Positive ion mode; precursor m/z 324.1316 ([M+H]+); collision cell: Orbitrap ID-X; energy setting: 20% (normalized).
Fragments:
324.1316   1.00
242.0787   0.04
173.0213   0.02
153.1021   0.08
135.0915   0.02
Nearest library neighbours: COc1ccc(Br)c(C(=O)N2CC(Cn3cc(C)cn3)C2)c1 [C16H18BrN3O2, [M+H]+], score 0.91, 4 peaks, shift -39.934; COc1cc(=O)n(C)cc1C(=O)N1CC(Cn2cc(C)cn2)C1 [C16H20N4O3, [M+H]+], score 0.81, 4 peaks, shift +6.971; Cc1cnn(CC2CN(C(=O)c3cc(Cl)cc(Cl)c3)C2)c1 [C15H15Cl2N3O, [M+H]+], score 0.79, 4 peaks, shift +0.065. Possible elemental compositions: C16H16F3N3O (-0.7 ppm), C11H22N3O6P (-0.9 ppm), C12H23FN3O2PS (+3.3 ppm), C13H17F4N3O2 (-4.2 ppm), C11H19F2N5O2S (+4.9 ppm); 20 CHNOPSFCl formulas within 5 ppm. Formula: C16H16F3N3O. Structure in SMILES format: Cc1cnn(CC2CN(C(=O)c3ccccc3C(F)(F)F)C2)c1.
